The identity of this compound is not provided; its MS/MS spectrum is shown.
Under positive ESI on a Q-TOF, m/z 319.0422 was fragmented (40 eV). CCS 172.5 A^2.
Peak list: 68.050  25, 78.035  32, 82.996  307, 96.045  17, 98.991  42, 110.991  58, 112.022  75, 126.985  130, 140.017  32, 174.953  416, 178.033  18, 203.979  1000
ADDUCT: [M+H]+
FORMULA: C11H14N2O5S2
SMILES: CNS(=O)(=O)c1csc(C(=O)N2CCC(C(=O)O)C2)c1
